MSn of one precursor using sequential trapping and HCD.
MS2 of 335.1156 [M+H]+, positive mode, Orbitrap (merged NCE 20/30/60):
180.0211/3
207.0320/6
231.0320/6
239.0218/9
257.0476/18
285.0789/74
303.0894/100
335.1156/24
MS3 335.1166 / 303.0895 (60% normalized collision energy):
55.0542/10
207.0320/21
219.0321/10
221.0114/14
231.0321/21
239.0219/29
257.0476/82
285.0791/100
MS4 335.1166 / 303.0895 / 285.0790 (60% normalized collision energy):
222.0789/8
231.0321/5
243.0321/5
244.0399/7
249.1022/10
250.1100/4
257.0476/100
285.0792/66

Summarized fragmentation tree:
C17H20ClN2O3+, minus CH4O gives C16H16ClN2O2+, minus H2O gives C16H14ClN2O+
FORMULA: C17H19ClN2O3
SMILES: COC(=O)c1c(NC2CCCCC2)c2cccc(Cl)c2[nH]c1=O
NAME: METHYL 8-CHLORO-4-(CYCLOHEXYLAMINO)-2-OXO-1,2-DIHYDROQUINOLINE-3-CARBOXYLATE
